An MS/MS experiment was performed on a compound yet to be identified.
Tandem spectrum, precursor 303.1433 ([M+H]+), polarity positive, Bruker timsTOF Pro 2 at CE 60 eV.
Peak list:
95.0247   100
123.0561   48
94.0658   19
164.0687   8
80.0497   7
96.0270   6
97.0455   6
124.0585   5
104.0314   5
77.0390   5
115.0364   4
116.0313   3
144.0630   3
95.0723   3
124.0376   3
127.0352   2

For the [M+H]+ case the neutral comes to 303.1433 - 1.0073 = 302.1360 Da.
There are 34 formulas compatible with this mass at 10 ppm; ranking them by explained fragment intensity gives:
C13H17F3N4O +1.9 ppm, 100%
C12H19FN4O4 -10.0 ppm, 96%
C10H18N6O5 +7.1 ppm, 95%
C10H18F4N4O2 -1.9 ppm, 94%
C15H18N4O3 -6.2 ppm, 94%
Annotation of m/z 127.0352 as C7H5F2+ requires C13H17F3N4O; C12H19FN4O4 cannot supply it.
C13H17F3N4O was retained as the molecular formula: +1.9 ppm, RDBE 6, best fragment agreement.
Given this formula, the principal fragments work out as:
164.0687 C7H9F3N+, loss of C6H9N3O
123.0561 C6H7N2O+, loss of C7H11F3N2
104.0314 C4H4F2N+, loss of C9H14FN3O
95.0247 C4H3N2O+, loss of C9H15F3N2
80.0497 C5H6N+, loss of C8H12F3N3O
77.0390 C6H5+, loss of C7H13F3N4O
Taken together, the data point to C12(C(F)(F)F)CNCC1(CNC(=O)c1ccn(CC)n1)C2 (C13H17F3N4O).
